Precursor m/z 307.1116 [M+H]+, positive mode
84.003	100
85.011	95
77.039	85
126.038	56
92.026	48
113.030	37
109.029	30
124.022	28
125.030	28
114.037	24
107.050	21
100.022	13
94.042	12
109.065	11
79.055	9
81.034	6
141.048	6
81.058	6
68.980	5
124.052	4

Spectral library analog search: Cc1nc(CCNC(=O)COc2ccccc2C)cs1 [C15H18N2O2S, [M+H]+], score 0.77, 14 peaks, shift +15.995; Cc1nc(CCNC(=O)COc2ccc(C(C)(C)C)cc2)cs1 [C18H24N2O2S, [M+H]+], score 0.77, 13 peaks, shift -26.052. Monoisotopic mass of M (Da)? 306.1038. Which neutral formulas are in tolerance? C10H21F2O6P (-0.2 ppm), C23H14O (-0.5 ppm), C15H18N2O3S (+1.7 ppm), C13H15FN6S (-6.4 ppm), C15H18F4S (-7.2 ppm); 50 CHNOPSFCl formulas within 10 ppm. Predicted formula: C15H18N2O3S. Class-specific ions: 77.039 = phenyl. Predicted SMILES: COc1ccc(OCC(=O)NCCc2csc(C)n2)cc1. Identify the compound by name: 2-(4-methoxyphenoxy)-N-[2-(2-methyl-1,3-thiazol-4-yl)ethyl]acetamide. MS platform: Bruker timsTOF Pro 2. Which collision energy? 60 eV. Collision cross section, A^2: 176.8.
